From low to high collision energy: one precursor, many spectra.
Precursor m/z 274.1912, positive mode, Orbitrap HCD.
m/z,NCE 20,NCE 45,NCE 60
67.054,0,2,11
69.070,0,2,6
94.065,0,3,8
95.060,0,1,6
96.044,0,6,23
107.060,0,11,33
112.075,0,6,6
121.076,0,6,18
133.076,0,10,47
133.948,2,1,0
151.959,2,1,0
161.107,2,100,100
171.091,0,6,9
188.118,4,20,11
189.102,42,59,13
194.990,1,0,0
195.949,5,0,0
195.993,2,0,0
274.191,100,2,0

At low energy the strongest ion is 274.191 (C16H24N3O+), but at high energy 161.107 (C10H13N2+) outgrows it.
1. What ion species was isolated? [M+H]+
2. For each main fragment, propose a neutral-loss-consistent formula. 189.102 C11H13N2O+; 188.118 C11H14N3+; 161.107 C10H13N2+; 133.076 C8H9N2+; 121.076 C7H9N2+; 107.060 C6H7N2+; 96.044 C5H6NO+; 67.054 C5H7+
3. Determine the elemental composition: C16H23N3O
4. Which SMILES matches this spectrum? O=C(NC1CCCC1)C1CCCN(c2ccccn2)C1
